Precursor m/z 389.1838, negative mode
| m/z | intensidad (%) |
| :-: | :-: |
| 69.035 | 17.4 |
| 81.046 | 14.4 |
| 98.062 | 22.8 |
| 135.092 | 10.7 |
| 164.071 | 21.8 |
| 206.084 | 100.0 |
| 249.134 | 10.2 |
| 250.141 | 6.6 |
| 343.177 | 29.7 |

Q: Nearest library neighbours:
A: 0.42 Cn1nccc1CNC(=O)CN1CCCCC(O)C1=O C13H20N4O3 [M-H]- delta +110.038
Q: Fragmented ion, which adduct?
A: [M+HCOO]-
Q: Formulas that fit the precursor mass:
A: C13H27F3N4OS (-0.5 ppm), C18H24N4O3 (+2.2 ppm), C18H32O2S2 (+3.6 ppm); 42 CHNOPSFCl formulas within 10 ppm
Q: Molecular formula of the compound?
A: C18H24N4O3
Q: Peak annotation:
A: 343.177 C18H23N4O3-, 206.084 C11H12NO3-, 98.062 C5H8NO-
Q: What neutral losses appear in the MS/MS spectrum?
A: CH2O2 (formic acid from the adduct) to 343.177
Q: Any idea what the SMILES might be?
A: CCN1C(=O)CCC(C(=O)NCc2occc2C)C1c1ccnn1C
Q: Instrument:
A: Bruker timsTOF Pro 2
Q: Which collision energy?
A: 40 eV
Q: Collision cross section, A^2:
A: 188.9
